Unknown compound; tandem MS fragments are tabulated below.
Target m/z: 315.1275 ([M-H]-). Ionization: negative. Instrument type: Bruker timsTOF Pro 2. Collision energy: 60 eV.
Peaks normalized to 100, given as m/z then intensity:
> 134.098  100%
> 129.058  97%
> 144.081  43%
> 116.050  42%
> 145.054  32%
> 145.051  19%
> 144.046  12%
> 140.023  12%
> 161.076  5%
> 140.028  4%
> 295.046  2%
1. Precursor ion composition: C18H20ClN2O-
2. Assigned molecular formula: C18H21ClN2O
3. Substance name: 2-[(3-chloro-2-methylphenyl)amino]-N-(2-ethyl-6-methylphenyl)acetamide
4. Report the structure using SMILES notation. CCc1cccc(C)c1NC(=O)CNc1cccc(Cl)c1C
